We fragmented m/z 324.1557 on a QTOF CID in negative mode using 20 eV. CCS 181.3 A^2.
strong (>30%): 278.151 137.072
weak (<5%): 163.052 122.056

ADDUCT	[M+HCOO]-
CANDIDATE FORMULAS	C14H21N3O3 (-2.8 ppm), C12H20F3N3O (+5.9 ppm), C11H22FN3O4 (-6.9 ppm), C10H25N5S2 (+8.5 ppm); 11 CHNOPSFCl formulas within 10 ppm
FORMULA	C14H21N3O3
FRAGMENTS	278.151 C14H20N3O3-; 137.072 C7H9N2O-
GROUPS	urea; pyridine
SMILES	Cc1cc(=O)n(C)cc1NC(=O)NC(C)C1CCCO1
